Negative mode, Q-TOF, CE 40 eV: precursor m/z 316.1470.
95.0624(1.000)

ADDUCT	[M-H]-
FORMULA	C17H20FN3O2
PRECURSOR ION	C17H19FN3O2-
SMILES	Cc1cc(CC(=O)NCC2CCOC2c2ccc(F)cc2)n[nH]1
